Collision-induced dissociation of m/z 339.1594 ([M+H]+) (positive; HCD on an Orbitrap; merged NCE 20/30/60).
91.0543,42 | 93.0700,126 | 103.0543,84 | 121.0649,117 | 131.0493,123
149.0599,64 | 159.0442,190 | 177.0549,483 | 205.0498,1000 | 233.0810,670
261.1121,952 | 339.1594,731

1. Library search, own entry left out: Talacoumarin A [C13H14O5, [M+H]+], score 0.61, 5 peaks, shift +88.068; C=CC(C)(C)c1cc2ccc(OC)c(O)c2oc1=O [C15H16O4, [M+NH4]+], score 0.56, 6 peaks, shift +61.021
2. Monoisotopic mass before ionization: 338.1518
3. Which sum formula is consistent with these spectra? C21H22O4
4. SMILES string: CCOc1ccc2c(C)c(Cc3ccccc3)c(=O)oc2c1OCC
